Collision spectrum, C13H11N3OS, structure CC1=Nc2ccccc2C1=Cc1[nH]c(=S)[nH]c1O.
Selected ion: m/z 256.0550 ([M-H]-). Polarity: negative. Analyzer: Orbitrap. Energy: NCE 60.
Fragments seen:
41.9981|153 57.9752|1000 130.0658|103(C9H8N-) 181.0765|41
